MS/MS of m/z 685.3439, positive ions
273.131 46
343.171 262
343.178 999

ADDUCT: [2M+H]+
NEUTRAL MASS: 342.1692
FORMULA: C18H22N4O3
INSTRUMENT: Bruker timsTOF Pro 2
COLLISION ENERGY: 20 eV
CCS: 273.6
